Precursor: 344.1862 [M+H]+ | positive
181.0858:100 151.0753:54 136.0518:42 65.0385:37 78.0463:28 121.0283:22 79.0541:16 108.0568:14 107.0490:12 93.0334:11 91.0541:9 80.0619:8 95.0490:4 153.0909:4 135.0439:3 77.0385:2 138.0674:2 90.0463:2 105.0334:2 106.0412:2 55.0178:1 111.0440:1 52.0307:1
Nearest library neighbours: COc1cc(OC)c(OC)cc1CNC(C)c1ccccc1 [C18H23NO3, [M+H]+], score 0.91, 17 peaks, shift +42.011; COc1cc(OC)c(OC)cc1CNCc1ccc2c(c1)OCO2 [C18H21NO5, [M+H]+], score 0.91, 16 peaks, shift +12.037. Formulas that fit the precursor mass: C13H31ClN3O3P (-0.7 ppm), C12H27ClFN5O3 (+0.8 ppm), C20H25NO4 (+1.6 ppm), C17H26FNO5 (-1.7 ppm), C14H26N5O3P (+4.7 ppm); 17 CHNOPSFCl formulas within 5 ppm. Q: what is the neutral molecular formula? C20H25NO4. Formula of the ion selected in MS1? C20H26NO4+. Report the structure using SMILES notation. COc1cc(OC)c(OC)cc1CNCC1OCCc2ccccc21. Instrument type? Orbitrap ID-X, MSn scans merged into one pseudo-MS2. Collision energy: stepped or merged NCE 15/20/40/60.
